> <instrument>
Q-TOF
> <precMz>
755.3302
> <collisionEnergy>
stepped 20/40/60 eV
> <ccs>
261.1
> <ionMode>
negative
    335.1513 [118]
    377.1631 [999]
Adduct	[2M-H]-
Formula	C21H22N4O3
Fragments	377.1631 C21H21N4O3-; 335.1513 C19H19N4O2-
Smiles	CC(=O)Nc1cccc(C(=O)Nc2ccc3[nH]c(C4CCCO4)nc3c2)c1C
